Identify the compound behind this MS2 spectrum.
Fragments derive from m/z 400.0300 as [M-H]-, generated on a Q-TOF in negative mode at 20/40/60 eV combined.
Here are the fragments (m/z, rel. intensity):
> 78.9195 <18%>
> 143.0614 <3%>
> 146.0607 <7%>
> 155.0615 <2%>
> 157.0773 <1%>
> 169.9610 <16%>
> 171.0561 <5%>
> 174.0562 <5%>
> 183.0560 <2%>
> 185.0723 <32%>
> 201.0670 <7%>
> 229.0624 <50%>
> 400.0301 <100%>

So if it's [M-H]-, the molecule itself is 400.0300 + 1.0073 = 401.0373 Da.
Elemental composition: C18H16BrN3O3, -0.6 ppm, RDBE 12.
Peak-by-peak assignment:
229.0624 C12H9N2O3-, loss of C6H6BrN
201.0670 C11H9N2O2-, loss of C7H6BrNO
185.0723 C11H9N2O-, loss of C7H6BrNO2
174.0562 C10H8NO2-, loss of C8H7BrN2O
169.9610 C6H5BrN-, loss of C12H10N2O3
146.0607 C9H8NO-, loss of C9H7BrN2O2
78.9195 Br-, loss of C18H15N3O3; bromide
With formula C18H16BrN3O3, the structure that explains the spectrum is O=C(CNC(=O)c1ccc2c(c1)CCC(=O)N2)Nc1ccc(Br)cc1.
